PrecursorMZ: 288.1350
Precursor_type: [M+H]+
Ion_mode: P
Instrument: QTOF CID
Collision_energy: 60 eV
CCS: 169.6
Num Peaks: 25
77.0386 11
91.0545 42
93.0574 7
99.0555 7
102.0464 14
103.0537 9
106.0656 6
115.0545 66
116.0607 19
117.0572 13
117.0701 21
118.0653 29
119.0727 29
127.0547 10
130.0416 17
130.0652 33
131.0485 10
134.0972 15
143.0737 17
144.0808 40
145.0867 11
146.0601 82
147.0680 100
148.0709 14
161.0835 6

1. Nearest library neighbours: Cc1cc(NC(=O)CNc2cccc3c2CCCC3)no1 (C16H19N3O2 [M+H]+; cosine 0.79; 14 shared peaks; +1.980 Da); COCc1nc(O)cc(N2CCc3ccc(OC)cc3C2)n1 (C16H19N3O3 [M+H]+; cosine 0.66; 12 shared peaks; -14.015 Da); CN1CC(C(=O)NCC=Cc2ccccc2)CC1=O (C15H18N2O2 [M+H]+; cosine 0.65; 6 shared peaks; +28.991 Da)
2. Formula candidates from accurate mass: C15H17N3O3 (+2.5 ppm), C14H22ClNO3 (-3.8 ppm), C12H21ClF3NO (+4.7 ppm), C11H23ClFNO4 (-7.8 ppm), C15H20ClF2N (+8.7 ppm); 27 CHNOPSFCl formulas within 10 ppm
3. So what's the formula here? C15H17N3O3
4. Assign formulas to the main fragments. 147.0680 C9H9NO+; 146.0601 C9H8NO+; 115.0545 C9H7+
5. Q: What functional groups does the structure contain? amide; alcohol; aniline nitrogen; benzene ring
6. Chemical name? 2-[(2-hydroxy-2,3-dihydro-1H-inden-4-yl)amino]-N-(5-methyl-1,2-oxazol-3-yl)acetamide
7. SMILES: Cc1cc(NC(=O)CNc2cccc3c2CC(O)C3)no1
